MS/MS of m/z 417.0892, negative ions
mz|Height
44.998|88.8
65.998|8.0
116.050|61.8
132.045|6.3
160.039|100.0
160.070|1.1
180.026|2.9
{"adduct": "[M+HCOO]-", "formula": "C19H14F2N2O4", "smiles": "C(=O)(CNC(=O)c1ccccc1)OCc1cc(-c2ccc(F)cc2F)on1", "instrument": "Orbitrap ID-X", "collision_energy": "NCE 60%"}
